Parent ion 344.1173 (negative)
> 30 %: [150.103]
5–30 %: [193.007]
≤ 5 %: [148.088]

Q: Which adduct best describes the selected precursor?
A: [M-H]-
Q: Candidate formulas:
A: C18H20ClN3O2 (+0.5 ppm), C16H19N5O2S (-4.0 ppm), C13H20FN5O3S (-7.3 ppm); 64 CHNOPSFCl formulas within 10 ppm
Q: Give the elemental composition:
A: C18H20ClN3O2
Q: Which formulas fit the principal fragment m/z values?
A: 193.007 C10H6ClO2-; 150.103 C8H12N3-; 148.088 C8H10N3-
Q: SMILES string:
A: O=C(Cc1cc(Cl)cc2c1OCC2)N1CCCC(c2ncc[nH]2)C1
Q: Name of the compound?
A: 2-(5-chloro-2,3-dihydro-1-benzofuran-7-yl)-1-[3-(1H-imidazol-2-yl)piperidin-1-yl]ethan-1-one
Q: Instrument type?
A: Bruker timsTOF Pro 2
Q: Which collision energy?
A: 40 eV
Q: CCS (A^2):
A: 174.2
